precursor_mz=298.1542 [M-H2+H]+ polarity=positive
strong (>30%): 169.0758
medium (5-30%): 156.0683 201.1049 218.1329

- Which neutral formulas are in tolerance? C17H21N3O2 (-2.7 ppm), C10H26N3O5P (+5.2 ppm), C14H22FN3O3 (-6.5 ppm); 21 CHNOPSFCl formulas within 10 ppm
- So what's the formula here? C17H21N3O2
- Fragment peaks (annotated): 169.0758 C11H9N2+, 156.0683 C10H8N2+
- Which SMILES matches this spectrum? COC1CC(C(=O)N2CCCC2)N(c2ccc(C#N)cc2)C1
- Instrument: Bruker timsTOF Pro 2
- Collision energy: 40 eV
- CCS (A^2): 173.1
